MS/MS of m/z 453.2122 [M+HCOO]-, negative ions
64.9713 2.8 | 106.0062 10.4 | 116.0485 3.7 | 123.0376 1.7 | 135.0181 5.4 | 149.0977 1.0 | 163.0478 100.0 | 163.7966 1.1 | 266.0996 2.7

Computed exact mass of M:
408.2137
Neutral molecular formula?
C21H27F3N4O
Which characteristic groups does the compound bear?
amide, tertiary amine, benzene ring, piperidine, pyrazole, trifluoromethyl
Identify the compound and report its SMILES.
C1CN(C(CNC(=O)c2cn(CC)nc2C(F)(F)F)c2ccccc2)CCC1C
Known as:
1-ethyl-N-[2-(4-methylpiperidin-1-yl)-2-phenylethyl]-3-(trifluoromethyl)-1H-pyrazole-4-carboxamide
Which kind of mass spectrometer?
Bruker timsTOF Pro 2
Collision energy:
60 eV
CCS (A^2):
209.4
